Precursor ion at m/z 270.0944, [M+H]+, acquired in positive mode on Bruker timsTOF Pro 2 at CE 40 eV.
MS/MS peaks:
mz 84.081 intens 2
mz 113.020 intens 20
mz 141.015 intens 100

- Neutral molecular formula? C13H13F2NO3
- Anyone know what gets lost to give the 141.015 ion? C6H11NO2
- Functional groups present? carboxylic acid, amide, benzene ring, piperidine, aryl fluoride
- What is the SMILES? N1(C(=O)c2cc(F)ccc2F)CCCCC1C(=O)O
